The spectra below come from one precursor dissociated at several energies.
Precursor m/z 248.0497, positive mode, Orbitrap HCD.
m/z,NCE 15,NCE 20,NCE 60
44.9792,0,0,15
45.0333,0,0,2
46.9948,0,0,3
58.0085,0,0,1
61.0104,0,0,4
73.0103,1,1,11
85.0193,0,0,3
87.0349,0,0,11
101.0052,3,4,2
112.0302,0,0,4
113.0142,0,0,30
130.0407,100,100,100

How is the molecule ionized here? [M+H]+. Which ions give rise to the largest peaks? 130.0407 C4H5FN3O+, 113.0142 C4H2FN2O+, 87.0349 C3H4FN2+, 73.0103 C3H5S+, 44.9792 CHS+. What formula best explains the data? C8H10FN3O3S. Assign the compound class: Nucleoside and nucleotide analogues / 3-thia pyrimidine nucleosides. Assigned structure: Nc1nc(=O)n(C2CSC(CO)O2)cc1F. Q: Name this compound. Emtricitabine.
